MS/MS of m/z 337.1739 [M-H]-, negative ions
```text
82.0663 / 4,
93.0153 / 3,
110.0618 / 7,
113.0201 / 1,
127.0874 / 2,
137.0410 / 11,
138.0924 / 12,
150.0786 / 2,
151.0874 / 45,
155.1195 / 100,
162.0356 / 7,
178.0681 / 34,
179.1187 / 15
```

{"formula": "C18H24F2N2O2", "fragments": "179.1187 C10H15N2O-, 162.0356 C9H5FNO-, 155.1195 C8H15N2O-, 151.0874 C8H11N2O-, 138.0924 C8H12NO-, 82.0663 C5H8N-", "smiles": "CCNC(=O)C1(NC(=O)CC(C)c2ccc(F)cc2F)CCCC1", "instrument": "Bruker timsTOF Pro 2", "collision_energy": "40 eV", "ccs": "179.7"}
